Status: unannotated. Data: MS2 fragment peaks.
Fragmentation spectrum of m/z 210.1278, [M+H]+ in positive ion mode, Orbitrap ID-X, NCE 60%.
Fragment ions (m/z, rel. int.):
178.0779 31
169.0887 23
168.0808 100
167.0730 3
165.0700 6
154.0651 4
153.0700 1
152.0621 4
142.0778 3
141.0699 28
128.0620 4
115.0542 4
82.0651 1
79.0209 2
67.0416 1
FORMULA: C15H15N
SMILES: c1ccc2cc(C34CNCC3C4)ccc2c1
NAME: Centanafadine
